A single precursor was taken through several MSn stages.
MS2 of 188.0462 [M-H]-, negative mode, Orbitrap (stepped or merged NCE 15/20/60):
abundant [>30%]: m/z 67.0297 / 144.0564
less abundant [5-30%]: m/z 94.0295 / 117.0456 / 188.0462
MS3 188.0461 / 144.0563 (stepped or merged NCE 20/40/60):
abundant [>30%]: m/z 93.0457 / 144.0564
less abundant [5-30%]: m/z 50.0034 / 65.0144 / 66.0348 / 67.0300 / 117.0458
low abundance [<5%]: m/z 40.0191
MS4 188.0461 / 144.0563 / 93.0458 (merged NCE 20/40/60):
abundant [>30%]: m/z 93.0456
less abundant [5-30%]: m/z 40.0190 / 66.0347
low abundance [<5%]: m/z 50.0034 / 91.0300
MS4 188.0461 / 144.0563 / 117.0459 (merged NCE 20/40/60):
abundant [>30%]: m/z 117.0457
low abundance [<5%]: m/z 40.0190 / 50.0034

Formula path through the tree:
C9H6N3O2-, minus CO2 gives C8H6N3-, minus C3HN gives C5H5N2-
C9H6N3O2-, minus CO2 gives C8H6N3-, minus CHN gives C7H5N2-
Formula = C9H7N3O2
Smiles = O=C(O)c1ccc(-n2cccn2)nc1
